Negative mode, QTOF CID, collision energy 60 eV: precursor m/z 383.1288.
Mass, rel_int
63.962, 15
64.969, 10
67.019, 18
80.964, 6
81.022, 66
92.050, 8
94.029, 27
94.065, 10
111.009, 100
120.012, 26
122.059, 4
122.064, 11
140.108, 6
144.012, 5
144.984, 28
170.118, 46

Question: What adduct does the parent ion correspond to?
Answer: [M-H]-
Question: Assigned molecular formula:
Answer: C17H24N2O6S
Question: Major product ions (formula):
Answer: 170.118 C9H16NO2-; 111.009 C5H3O3-; 81.022 C4H3NO-
Question: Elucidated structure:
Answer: O=C(COC(=O)c1ccc(S(=O)(=O)NC2CC2)o1)NC1CCCCCC1
